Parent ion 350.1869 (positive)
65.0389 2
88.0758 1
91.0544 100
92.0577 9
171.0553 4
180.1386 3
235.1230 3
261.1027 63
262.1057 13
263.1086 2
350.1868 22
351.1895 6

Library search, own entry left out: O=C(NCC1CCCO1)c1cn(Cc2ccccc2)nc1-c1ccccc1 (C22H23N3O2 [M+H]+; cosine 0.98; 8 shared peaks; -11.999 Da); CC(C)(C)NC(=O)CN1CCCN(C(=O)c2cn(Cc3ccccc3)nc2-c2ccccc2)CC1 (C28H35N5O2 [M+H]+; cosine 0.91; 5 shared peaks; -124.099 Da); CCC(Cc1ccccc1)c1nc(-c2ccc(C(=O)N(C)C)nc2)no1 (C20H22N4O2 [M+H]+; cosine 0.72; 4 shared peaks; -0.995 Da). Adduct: [M+H]+. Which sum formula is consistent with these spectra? C21H23N3O2. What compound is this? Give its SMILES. CCN(CCO)C(=O)c1cn(Cc2ccccc2)nc1-c1ccccc1. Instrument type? Bruker timsTOF Pro 2. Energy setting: 20/40/60 eV combined. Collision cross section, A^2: 187.3.
